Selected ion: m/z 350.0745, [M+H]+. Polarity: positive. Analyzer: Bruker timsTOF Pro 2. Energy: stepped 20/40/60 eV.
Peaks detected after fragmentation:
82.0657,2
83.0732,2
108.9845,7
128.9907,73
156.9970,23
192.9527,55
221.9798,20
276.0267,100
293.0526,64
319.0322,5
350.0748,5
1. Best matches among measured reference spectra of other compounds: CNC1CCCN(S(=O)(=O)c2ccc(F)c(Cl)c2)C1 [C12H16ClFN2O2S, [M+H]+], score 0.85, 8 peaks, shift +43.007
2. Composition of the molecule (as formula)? C13H17ClFN3O3S
3. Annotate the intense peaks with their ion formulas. 319.0322 C12H13ClFN2O3S+; 293.0526 C11H15ClFN2O2S+; 276.0267 C11H12ClFNO2S+; 221.9798 C7H6ClFNO2S+; 192.9527 C6H3ClFO2S+; 128.9907 C6H3ClF+
4. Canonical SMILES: O=C(NC)NC1CCCN(S(=O)(=O)c2ccc(F)c(Cl)c2)C1
5. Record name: 1-[1-(3-chloro-4-fluorobenzenesulfonyl)piperidin-3-yl]-3-methylurea
